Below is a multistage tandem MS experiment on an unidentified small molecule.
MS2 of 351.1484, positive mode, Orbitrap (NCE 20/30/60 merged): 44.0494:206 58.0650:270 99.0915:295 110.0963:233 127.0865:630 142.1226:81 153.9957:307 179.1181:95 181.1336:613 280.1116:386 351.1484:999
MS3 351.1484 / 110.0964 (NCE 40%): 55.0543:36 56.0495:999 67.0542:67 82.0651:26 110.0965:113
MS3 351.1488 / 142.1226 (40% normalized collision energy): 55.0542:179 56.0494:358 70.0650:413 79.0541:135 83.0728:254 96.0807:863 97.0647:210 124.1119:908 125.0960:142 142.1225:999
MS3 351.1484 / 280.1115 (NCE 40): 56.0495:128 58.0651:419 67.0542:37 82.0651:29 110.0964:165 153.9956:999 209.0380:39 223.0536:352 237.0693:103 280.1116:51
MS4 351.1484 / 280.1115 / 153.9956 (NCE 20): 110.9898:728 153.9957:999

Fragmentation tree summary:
C16H23N4O3S+, minus C9H11N3O3S gives C7H12N+
C16H23N4O3S+, minus C8H7N3O2S gives C8H16NO+
C16H23N4O3S+, minus C3H5NO gives C13H18N3O2S+, minus C7H14N2 gives C6H4NO2S+
1. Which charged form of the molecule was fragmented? [M+H]+
2. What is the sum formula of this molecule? C16H22N4O3S
3. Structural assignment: CN1CCC(N2CCC(NC(=O)c3ccc(C(N)=O)s3)CC2)C1=O
